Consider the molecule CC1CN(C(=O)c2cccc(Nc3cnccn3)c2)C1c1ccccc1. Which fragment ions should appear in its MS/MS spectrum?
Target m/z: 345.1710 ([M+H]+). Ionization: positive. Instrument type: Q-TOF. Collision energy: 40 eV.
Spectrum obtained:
Tall (>30%)	170.0716 [C10H8N3+],198.0667 [C11H8N3O+]
Medium (5-30%)	143.0607
Short (<5%)	91.0548 [C7H7+],182.0719 [C11H8N3+],184.0874
CCS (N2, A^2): 183.8
